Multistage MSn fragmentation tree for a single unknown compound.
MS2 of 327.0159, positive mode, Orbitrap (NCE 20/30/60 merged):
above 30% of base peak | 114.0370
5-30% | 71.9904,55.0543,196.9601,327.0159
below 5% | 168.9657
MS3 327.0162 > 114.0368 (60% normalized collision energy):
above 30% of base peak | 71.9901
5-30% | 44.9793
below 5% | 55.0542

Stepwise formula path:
C13H16BrN2OS+ -(C8H8BrNO)-> C5H8NS+
Which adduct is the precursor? [M+H]+. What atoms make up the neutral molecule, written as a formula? C13H15BrN2OS. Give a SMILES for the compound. Cc1ccc(C(=O)NC(=S)N2CCCC2)cc1Br. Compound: 3-bromo-4-methyl-N-(1-pyrrolidinylcarbothioyl)benzamide.
